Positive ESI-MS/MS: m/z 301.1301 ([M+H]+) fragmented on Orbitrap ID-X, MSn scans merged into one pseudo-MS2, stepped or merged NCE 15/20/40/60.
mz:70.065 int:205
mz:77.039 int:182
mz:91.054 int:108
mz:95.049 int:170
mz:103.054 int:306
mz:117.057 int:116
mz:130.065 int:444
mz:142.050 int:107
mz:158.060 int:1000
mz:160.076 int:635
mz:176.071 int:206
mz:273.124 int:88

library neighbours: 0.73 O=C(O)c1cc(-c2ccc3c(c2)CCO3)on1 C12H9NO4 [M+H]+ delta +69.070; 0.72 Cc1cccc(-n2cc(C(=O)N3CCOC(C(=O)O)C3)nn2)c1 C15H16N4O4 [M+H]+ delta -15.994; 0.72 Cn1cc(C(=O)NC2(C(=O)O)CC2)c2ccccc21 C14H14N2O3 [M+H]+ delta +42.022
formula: C15H16N4O3
fragments: 142.050 C6H8NO3+; 91.054 C7H7+; 77.039 C6H5+; 70.065 C4H8N+
smiles: C1CN(C(=O)c2cn(-c3cccc(C)c3)nn2)CC1C(=O)O
